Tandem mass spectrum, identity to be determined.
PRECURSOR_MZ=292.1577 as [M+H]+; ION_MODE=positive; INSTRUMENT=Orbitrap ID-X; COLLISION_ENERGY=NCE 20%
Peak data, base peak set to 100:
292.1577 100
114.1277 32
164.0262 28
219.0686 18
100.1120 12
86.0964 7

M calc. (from [M+H]+): 292.1577 - 1.0073 = 291.1504 Da
Searched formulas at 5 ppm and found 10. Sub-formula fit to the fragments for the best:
C13H25NO4S 0.0 ppm, 71%
C16H22ClN3 +0.7 ppm, 100%
C11H19F2N5O2 -0.9 ppm, 71%
Formula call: C16H22ClN3 | +0.7 ppm | RDBE 7
Consistent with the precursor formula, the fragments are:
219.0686 C12H12ClN2+, loss of diethylamine (C4H11N)
164.0262 C9H7ClN+, loss of C7H16N2
114.1277 C7H16N+, loss of C9H7ClN2
100.1120 C6H14N+, loss of C10H9ClN2
86.0964 C5H12N+, loss of C11H11ClN2
Possible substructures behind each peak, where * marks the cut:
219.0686 *CCCNc1ccnc2cc(Cl)ccc12
164.0262 *c1ccnc2cc(Cl)ccc12
114.1277 *CCCN(CC)CC
100.1120 *CCN(CC)CC
Identification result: AQ-13 free base (C16H22ClN3) with SMILES CCN(CC)CCCNc1ccnc2cc(Cl)ccc12.
